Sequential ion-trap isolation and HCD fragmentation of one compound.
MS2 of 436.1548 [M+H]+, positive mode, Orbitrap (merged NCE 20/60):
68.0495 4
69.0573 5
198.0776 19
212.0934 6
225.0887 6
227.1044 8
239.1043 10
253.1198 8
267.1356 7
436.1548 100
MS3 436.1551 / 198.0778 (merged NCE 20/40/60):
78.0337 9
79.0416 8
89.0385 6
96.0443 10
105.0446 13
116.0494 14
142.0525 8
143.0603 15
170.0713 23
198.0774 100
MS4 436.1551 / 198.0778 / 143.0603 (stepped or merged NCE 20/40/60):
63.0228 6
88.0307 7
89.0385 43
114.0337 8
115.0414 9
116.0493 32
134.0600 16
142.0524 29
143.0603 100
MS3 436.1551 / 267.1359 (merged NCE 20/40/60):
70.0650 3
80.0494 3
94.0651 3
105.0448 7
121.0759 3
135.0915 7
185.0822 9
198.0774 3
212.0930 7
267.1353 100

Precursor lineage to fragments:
C21H22N7O2S+, minus C11H14N2O2S gives C10H8N5+, minus CHN3 gives C9H7N2+
C21H22N7O2S+, minus C7H7NO2S gives C14H15N6+
FORMULA: C21H21N7O2S
SMILES: O=S(=O)(c1ccccc1)N1CCCN(c2ccc3nnc(-c4cccnc4)n3n2)CC1
